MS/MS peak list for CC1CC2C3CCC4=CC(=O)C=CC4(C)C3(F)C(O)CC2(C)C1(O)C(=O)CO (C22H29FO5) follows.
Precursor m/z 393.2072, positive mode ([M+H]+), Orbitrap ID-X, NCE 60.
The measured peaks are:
strong (>30%): 107.0854 [C8H11+] 119.0854 [C9H11+] 121.0647 [C8H9O+] 147.0806 [C10H11O+] 159.0805 [C11H11O+] 171.0807 [C12H11O+]
medium (5-30%): 43.0178 [C2H3O+] 91.0541 [C7H7+] 93.0697 [C7H9+] 95.0854 [C7H11+] 105.0698 [C8H9+] 135.0805 [C9H11O+] 143.0855 [C11H11+] 145.0650 [C10H9O+] 173.0965 [C12H13O+] 185.0965 [C13H13O+]
